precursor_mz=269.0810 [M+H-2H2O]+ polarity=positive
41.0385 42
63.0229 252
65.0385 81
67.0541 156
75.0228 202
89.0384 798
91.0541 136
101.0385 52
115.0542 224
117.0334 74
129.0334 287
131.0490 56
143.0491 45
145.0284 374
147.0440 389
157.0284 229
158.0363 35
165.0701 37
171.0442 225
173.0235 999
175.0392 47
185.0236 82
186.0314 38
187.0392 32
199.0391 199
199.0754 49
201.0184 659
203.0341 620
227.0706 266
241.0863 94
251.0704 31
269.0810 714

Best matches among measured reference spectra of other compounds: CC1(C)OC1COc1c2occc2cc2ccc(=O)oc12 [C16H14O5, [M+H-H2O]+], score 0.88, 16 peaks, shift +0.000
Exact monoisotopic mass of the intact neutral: 304.0947
Determine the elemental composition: C16H16O6
Give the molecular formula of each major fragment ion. 203.0341 C11H7O4+, 201.0184 C11H5O4+, 173.0235 C10H5O3+
Loss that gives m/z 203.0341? C5H6
Into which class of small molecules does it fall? Coumarins and derivatives / Furanocoumarins
Assign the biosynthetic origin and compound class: Shikimates and Phenylpropanoids; Coumarins
Which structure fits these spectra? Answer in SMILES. o1ccc2cc3ccc(=O)oc3c(OCC(O)C(C)(C)O)c12
Known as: Heraclenol
MS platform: Orbitrap ID-X, MSn scans merged into one pseudo-MS2
Collision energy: NCE 20/30/40/60 merged
